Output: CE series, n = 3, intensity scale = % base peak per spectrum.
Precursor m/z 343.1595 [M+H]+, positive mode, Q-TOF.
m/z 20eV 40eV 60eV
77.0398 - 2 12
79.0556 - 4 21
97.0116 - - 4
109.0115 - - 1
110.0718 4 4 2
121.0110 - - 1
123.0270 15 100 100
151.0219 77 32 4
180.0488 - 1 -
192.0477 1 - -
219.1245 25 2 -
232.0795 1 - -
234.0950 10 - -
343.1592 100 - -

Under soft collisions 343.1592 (C18H23N4OS+) leads; under hard collisions 123.0270 (C7H7S+) leads.
Fragments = 219.1245 C11H15N4O+, 151.0219 C8H7OS+, 123.0270 C7H7S+, 79.0556 C6H7+
Formula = C18H22N4OS
Smiles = CN(c1cccnn1)C1CCN(C(=O)c2sccc2C2CC2)CC1
